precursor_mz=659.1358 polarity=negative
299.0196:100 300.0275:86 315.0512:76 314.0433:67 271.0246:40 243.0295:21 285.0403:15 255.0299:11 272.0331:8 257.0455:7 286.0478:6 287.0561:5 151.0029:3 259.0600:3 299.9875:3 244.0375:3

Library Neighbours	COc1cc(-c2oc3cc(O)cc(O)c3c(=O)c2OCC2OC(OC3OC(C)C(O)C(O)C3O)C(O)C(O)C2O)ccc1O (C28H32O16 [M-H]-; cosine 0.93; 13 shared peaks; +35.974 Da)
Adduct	[M+Cl]-
Formula	C28H32O16
Diagnostic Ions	151.0029 = flavonoid A-ring RDA ion (1,3A-)
Np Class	Shikimates and Phenylpropanoids; Flavonoids; Flavonols
Groups	phenol; alcohol; methoxy; glycoside; benzene ring
Smiles	C1(O)C(OCC2OC(Oc3c(-c4ccc(O)c(OC)c4)oc4cc(O)cc(O)c4c3=O)C(O)C(O)C2O)OC(C)C(O)C1O
Reported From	Calendula officinalis, Ginkgo biloba, Artemisia capillaris, Nitraria retusa, among others
Instrument	Orbitrap ID-X
Collision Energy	NCE 60%
